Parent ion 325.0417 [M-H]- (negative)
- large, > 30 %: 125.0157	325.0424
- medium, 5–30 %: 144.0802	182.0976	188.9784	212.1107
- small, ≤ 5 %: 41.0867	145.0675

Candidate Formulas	C14H15ClN2O3S (-0.7 ppm), C15H10N4O3S (+5.0 ppm), C10H13F6O3P (-5.1 ppm), C19H12ClFO2 (-6.2 ppm), C11H14Cl2F2N4O (-7.0 ppm); 101 CHNOPSFCl formulas within 10 ppm
Formula	C14H15ClN2O3S
Rdbe	8
Smiles	COc1cc(CNS(=O)(=O)Cc2ccccc2Cl)ccn1
Instrument	Bruker timsTOF Pro 2
Collision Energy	stepped 20/40/60 eV
Ccs	174.1
